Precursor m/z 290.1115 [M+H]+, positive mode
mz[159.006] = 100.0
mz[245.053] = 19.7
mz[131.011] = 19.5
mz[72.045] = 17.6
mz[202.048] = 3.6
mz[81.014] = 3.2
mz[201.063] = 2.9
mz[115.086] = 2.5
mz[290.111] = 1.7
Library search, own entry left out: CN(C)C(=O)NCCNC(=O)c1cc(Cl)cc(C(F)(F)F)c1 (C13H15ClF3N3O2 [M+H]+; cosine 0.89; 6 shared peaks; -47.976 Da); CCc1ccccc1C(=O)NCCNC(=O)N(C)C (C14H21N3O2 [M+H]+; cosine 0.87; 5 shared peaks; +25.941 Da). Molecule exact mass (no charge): 289.1038. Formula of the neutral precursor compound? C12H14F3N3O2. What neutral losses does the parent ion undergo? C2H7N (dimethylamine or ethylamine) to 245.053. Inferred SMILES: CN(C)C(=O)NCCNC(=O)c1cc(F)c(F)cc1F. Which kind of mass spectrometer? Bruker timsTOF Pro 2. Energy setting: stepped 20/40/60 eV. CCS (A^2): 161.0.
